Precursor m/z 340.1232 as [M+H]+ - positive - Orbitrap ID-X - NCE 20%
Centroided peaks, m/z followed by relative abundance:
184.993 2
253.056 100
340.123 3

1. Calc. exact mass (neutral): 339.1172
2. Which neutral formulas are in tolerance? C18H23Cl2NO (+0.7 ppm), C9H19ClFN9S (+0.8 ppm), C16H22ClN3OS (-3.8 ppm); 31 CHNOPSFCl formulas within 5 ppm
3. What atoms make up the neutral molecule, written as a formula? C16H22ClN3OS
4. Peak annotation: 253.056 C12H14ClN2S+
5. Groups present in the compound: amide; aniline nitrogen; benzene ring; piperidine; aryl chloride
6. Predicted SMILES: CC(C)C(=O)NC(=S)Nc1cccc(Cl)c1N1CCCCC1
7. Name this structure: N-[3-chloro-2-(1-piperidinyl)phenyl]-N'-isobutyrylthiourea
